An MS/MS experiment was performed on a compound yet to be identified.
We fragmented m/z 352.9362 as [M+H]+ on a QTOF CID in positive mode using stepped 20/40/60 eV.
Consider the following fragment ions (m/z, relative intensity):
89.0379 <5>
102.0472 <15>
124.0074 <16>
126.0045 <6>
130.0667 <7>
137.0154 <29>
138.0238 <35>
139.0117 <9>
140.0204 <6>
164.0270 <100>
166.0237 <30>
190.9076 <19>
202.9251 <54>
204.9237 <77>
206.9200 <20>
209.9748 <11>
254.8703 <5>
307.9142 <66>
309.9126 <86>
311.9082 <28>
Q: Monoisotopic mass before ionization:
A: 351.9284
Q: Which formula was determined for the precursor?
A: C10H11BrClN2O3S+
Q: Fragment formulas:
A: 307.9142 C9H8BrClNO2S+
Q: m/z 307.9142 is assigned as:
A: C9H8BrClNO2S+
Q: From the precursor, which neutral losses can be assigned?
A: CH3NO (formamide (or NH3 + CO)) to 307.9142
Q: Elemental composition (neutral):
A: C10H10BrClN2O3S
Q: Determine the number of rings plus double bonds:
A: 6
Q: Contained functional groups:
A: amide; sulfonamide; benzene ring; aryl chloride; aryl bromide
Q: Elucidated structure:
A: NC(=O)C1(NS(=O)(=O)c2cc(Br)ccc2Cl)CC1
